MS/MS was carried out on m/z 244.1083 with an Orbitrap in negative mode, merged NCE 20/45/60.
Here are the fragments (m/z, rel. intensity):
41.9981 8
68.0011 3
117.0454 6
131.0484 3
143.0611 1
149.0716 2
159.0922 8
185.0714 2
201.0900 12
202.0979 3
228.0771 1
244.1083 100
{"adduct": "[M-H]-", "formula": "C13H15N3O2", "class": "Anilides", "smiles": "CC(=O)Nc1ccc(C2=NNC(=O)CC2C)cc1"}
